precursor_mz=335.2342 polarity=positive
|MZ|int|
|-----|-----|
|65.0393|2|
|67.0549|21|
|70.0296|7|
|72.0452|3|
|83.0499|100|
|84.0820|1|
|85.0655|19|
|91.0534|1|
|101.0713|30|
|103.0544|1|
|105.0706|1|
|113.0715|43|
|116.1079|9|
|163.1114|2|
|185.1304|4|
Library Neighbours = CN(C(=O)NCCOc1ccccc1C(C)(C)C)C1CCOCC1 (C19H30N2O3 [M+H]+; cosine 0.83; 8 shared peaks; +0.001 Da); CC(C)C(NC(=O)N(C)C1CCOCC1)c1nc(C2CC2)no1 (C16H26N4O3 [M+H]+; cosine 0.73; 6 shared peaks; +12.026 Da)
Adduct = [M+H]+
Candidate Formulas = C17H27FN6 (-3.6 ppm), C19H30N2O3 (+3.8 ppm), C17H32F2N2S (+4.5 ppm), C24H30O (-8.2 ppm); 16 CHNOPSFCl formulas within 10 ppm
Formula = C19H30N2O3
Fragments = 185.1304 C9H17N2O2+; 116.1079 C6H14NO+; 113.0715 C5H9N2O+; 101.0713 C4H9N2O+; 85.0655 C5H9O+; 83.0499 C5H7O+; 70.0296 C3H4NO+; 67.0549 C5H7+
Smiles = CN(C(=O)NCCOc1cccc(C(C)(C)C)c1)C1CCOCC1
Name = 1-[2-(3-tert-butylphenoxy)ethyl]-3-methyl-3-(oxan-4-yl)urea
Instrument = Bruker timsTOF Pro 2
Collision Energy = 60 eV
